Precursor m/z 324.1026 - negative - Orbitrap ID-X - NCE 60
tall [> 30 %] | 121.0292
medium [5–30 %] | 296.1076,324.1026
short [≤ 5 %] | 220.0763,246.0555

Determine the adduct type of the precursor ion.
[M-H]-
exact_mass_neutral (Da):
325.1103
Which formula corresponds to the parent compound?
C22H15NO2
Which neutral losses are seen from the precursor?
CO (carbon monoxide) to 296.1076, C6H6 (benzene) to 246.0555
Connectivity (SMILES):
O=C(c1ccccc1)c1c(-c2ccccc2)[nH]c2ccccc2c1=O
